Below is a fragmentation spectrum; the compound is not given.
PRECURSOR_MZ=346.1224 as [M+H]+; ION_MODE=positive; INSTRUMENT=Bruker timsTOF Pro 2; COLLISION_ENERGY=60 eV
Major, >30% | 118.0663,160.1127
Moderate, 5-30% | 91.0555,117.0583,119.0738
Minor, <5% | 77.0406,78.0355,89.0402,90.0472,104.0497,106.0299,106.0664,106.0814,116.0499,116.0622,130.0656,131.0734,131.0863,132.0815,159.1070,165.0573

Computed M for [M+H]+: 346.1224 - 1.0073 = 345.1151
Candidates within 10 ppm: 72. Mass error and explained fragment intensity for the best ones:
C17H19N3O3S +1.2 ppm, 100%
C14H20FN3O4S -2.1 ppm, 100%
C15H24NO4PS -3.6 ppm, 100%
C16H24ClNO3S -4.1 ppm, 100%
C11H20N7O2PS +4.2 ppm, 100%
While C17H19N3O3S and C14H20FN3O4S explain an equal share of the peaks, the assignment goes to C17H19N3O3S (+1.2 ppm, RDBE 10).
Can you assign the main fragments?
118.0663 C8H8N+, loss of C9H12N2O3S
117.0583 C8H7N+, loss of C9H13N2O3S
106.0664 C7H8N+, loss of C10H12N2O3S
91.0555 C7H7+, loss of C10H13N3O3S; benzyl/tropylium
78.0355 C2H8NS+, loss of C15H12N2O3
Portions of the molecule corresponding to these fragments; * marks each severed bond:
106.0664 *NCc1ccc(*)cc1
91.0555 *Cc1ccc(*)cc1
Name: N-{[4-(pyrrolidine-1-sulfonyl)phenyl]methyl}pyridine-2-carboxamide; Formula: C17H19N3O3S; SMILES: O=C(NCc1ccc(S(=O)(=O)N2CCCC2)cc1)c1ccccn1
